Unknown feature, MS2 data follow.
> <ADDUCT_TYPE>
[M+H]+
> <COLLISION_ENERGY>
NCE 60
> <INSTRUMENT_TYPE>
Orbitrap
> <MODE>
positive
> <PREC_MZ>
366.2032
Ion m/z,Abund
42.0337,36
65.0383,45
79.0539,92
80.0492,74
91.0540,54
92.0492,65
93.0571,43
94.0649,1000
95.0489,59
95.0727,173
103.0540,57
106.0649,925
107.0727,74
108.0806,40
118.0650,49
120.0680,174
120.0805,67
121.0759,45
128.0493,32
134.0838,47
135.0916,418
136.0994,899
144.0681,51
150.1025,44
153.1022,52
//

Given [M+H]+, one obtains M = 366.2032 - 1.0073 = 365.1959 Da.
Elemental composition C19H23N7O (-1.3 ppm, RDBE 12), picked from 19 formulas within 5 ppm.
Assign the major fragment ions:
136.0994 C8H12N2+, loss of C11H12N5O
135.0916 C8H11N2+, loss of C11H13N5O
120.0805 C8H10N+, loss of C11H14N6O
120.0680 C7H8N2+, loss of C12H16N5O
106.0649 C7H8N+, loss of C12H16N6O
94.0649 C6H8N+, loss of C13H16N6O
92.0492 C6H6N+, loss of C13H18N6O
80.0492 C5H6N+, loss of C14H18N6O
79.0539 C6H7+, loss of C13H17N7O
Structural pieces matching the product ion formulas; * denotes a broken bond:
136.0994 *Cc1cccc(N(C)C)n1
135.0916 *Cc1cccc(N(C)C)n1
120.0680 *c1cccc(N(C)C)n1
94.0649 *Cc1cccc(*)n1
Assigned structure Cc1nnnn1C(Cc1ccccc1)C(=O)NCc1cccc(N(C)C)n1; molecular formula C19H23N7O.
